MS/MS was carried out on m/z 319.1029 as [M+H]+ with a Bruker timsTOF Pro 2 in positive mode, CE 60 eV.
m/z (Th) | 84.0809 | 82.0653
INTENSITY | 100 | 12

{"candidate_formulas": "C7H17ClF2N8S (+0.9 ppm), C14H17ClF2N2O2 (+3.0 ppm), C8H12F2N10S (+6.6 ppm); 66 CHNOPSFCl formulas within 10 ppm", "formula": "C14H17ClF2N2O2", "fragments": "84.0809 C5H10N+; 82.0653 C5H8N+", "name": "N-{[5-chloro-2-(difluoromethoxy)phenyl]methyl}-1-methylpyrrolidine-2-carboxamide", "smiles": "CN1CCCC1C(=O)NCc1cc(Cl)ccc1OC(F)F"}
